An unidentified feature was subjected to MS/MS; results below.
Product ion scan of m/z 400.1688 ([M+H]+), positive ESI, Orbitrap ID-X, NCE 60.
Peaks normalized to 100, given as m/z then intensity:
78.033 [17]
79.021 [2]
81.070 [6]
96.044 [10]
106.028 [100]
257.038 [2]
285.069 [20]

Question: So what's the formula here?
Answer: C21H25N3O3S
Question: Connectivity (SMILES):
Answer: O=C(Nc1sc2c(c1C(=O)NC1CCC(O)CC1)CCCC2)c1cccnc1
